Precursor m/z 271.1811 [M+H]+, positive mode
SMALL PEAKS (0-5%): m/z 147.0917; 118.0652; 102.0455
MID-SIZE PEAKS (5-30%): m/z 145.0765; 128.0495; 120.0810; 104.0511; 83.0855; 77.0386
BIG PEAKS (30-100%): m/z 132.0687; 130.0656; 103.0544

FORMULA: C17H22N2O
PRECURSOR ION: C17H23N2O+
RDBE: 8
NAME: N-(2-methyl-1H-indol-3-yl)-2-(1-methylcyclopentyl)acetamide
SMILES: Cc1[nH]c2ccccc2c1NC(=O)CC1(C)CCCC1
INSTRUMENT: Bruker timsTOF Pro 2
COLLISION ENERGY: 60 eV
CCS: 167.3
